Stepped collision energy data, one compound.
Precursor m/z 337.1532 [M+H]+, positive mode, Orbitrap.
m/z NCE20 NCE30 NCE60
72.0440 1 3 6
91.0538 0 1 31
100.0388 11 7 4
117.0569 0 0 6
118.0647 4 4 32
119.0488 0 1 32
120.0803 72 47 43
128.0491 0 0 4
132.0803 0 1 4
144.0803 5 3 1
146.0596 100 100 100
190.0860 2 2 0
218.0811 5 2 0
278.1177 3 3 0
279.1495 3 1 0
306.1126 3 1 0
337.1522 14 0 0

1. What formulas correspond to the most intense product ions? 146.0596 C9H8NO+, 120.0803 C8H10N+, 119.0488 C8H7O+, 118.0647 C8H8N+, 100.0388 C4H6NO2+, 91.0538 C7H7+
2. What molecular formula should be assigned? C20H20N2O3
3. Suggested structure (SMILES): CN1C(=O)COC(C(=O)N2Cc3ccccc3C2)C1c1ccccc1
